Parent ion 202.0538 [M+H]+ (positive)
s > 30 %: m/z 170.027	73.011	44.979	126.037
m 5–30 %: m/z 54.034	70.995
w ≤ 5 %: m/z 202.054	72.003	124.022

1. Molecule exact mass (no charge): 201.0460
2. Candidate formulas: C6H5F2N5O (+1.5 ppm), C8H9ClFN3 (-1.9 ppm), C8H11NO3S (+2.8 ppm); 5 CHNOPSFCl formulas within 5 ppm
3. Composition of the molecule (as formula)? C8H11NO3S
4. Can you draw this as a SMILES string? COC(C)c1nc(C)c(C(=O)O)s1
5. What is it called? 2-(1-methoxyethyl)-4-methyl-1,3-thiazole-5-carboxylic acid
6. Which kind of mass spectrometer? Orbitrap ID-X, MSn scans merged into one pseudo-MS2
7. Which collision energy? stepped or merged NCE 15/20/40/60
